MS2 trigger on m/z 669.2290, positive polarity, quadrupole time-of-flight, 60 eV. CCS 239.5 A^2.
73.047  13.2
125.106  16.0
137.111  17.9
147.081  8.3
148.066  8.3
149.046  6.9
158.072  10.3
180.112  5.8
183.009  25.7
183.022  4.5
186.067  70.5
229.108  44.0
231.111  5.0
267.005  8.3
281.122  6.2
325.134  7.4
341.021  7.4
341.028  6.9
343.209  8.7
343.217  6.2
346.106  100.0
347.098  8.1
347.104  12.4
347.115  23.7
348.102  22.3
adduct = [2M+Na]+
formula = C16H21NO4S
precursor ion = C32H42N2NaO8S2+
fragments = 158.072 C11H10O+
groups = amide; sulfone; benzene ring; pyrrolidine
smiles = CS(=O)(=O)c1ccccc1C(=O)N1CCC2(CCCOC2)C1
